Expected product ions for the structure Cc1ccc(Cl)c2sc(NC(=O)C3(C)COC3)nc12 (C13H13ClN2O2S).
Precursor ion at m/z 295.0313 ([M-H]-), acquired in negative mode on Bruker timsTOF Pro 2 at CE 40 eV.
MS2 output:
mass | 159.0029 | 160.0106 | 181.9839 | 195.9876 | 197.9790 | 265.0215
relative abundance | 3 | 3 | 6 | 55 | 6 | 100
Collision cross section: 168.9
